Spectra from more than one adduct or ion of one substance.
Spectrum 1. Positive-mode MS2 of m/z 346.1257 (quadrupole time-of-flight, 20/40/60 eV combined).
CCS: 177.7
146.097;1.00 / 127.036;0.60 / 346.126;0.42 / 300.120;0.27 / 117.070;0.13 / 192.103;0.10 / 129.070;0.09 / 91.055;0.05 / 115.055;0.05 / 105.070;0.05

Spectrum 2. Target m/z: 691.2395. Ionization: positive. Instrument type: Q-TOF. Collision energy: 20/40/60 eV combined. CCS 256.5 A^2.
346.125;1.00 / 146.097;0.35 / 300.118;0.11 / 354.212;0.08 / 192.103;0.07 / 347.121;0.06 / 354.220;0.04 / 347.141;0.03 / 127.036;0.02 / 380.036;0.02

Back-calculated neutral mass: 345.1184 from 346.1257 as [M+H]+, 345.1161 from 691.2395 as [2M+H]+.
Formula	C19H17F2NO3
Fragments	from the [M+H]+ precursor, 300.120 C18H16F2NO+; 129.070 C10H9+; 127.036 C7H5F2+; 117.070 C9H9+; 91.055 C7H7+
Smiles	O=C(Cc1cc(F)ccc1F)N1CCC(C(=O)O)(c2ccccc2)C1
Name	1-[2-(2,5-difluorophenyl)acetyl]-3-phenylpyrrolidine-3-carboxylic acid
